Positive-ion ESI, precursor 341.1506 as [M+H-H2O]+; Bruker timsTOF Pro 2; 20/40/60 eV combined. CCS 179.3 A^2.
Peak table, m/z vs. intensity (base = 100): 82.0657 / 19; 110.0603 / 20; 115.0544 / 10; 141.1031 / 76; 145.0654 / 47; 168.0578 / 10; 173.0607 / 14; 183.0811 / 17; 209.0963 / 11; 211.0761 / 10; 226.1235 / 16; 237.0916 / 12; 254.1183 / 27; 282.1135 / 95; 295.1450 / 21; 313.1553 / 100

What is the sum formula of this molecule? C19H22N2O5. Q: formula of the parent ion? C19H21N2O4+. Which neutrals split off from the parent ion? CO (carbon monoxide) to 313.1553. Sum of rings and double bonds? 10. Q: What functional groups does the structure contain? carboxylic acid, amide, benzene ring, piperidine, furan. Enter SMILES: CNC(=O)C1CCC(C(=O)O)N(C(=O)Cc2coc3cc(C)ccc23)C1.
